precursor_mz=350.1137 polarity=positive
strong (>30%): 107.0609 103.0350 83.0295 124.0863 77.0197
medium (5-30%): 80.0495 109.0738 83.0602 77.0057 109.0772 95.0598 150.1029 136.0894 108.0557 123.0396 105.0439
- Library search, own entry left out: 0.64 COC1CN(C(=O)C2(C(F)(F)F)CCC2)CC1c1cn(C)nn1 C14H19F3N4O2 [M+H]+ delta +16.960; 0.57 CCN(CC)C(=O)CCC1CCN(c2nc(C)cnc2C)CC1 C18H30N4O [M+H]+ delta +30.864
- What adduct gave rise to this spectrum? [M+H]+
- Identify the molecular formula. C14H18F3N3O2S
- Label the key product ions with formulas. 108.0557 C5H6N3+, 107.0609 C6H7N2+, 103.0350 C5H5F2+, 83.0602 C4H7N2+, 83.0295 C5H4F+, 80.0495 C5H6N+, 77.0197 C3H3F2+, 77.0057 C2H5OS+
- Detected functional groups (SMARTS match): amide; pyrazole; trifluoromethyl
- Top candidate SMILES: Cn1cc(C2CS(=O)CCN2C(=O)CC2(C(F)(F)F)CC2)cn1
- MS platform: Bruker timsTOF Pro 2
- Which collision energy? 60 eV
- Collision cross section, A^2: 175.3
